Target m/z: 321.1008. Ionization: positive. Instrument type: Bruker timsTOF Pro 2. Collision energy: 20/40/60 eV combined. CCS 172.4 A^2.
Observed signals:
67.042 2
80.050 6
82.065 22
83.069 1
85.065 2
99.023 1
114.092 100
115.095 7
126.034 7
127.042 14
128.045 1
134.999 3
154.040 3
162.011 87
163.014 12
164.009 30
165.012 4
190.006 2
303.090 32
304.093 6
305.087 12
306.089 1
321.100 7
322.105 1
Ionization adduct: [M+H]+
Monoisotopic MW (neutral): 320.0928
Formula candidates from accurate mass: C16H17ClN2O3 (+2.4 ppm), C14H13F5N2O (-4.0 ppm), C9H19F2N2O6P (-4.2 ppm), C16H20Cl2F2 (+7.8 ppm); 75 CHNOPSFCl formulas within 10 ppm
Give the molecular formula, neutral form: C16H17ClN2O3
Calculated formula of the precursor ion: C16H18ClN2O3+
Annotated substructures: amide; alcohol; methoxy; benzene ring; pyridine; pyrrolidine; aryl chloride
Propose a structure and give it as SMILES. COC1CC(CO)N(C(=O)c2ccc3ccc(Cl)cc3n2)C1
Name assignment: [(2S,4S)-1-(7-chloroquinoline-2-carbonyl)-4-methoxypyrrolidin-2-yl]methanol
